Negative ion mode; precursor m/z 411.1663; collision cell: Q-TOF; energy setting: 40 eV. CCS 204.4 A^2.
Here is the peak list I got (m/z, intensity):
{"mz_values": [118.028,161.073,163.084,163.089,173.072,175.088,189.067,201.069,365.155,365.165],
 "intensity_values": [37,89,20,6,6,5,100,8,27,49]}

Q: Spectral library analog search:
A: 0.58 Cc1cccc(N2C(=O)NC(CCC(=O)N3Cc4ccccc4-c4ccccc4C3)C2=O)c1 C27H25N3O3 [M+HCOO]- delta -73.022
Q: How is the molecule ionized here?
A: [M+HCOO]-
Q: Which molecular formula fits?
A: C20H22N4O3
Q: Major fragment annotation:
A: 365.165 C20H21N4O3-; 189.067 C10H9N2O2-; 173.072 C10H9N2O-; 163.089 C9H11N2O-; 161.073 C9H9N2O-
Q: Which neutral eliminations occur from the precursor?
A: CH2O2 (formic acid from the adduct) to 365.165
Q: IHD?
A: 12
Q: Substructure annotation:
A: amide, benzene ring, imidazole
Q: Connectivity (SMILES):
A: CCNC(=O)c1cccc(NC(=O)Cn2c(=O)n(CC)c3ccccc32)c1
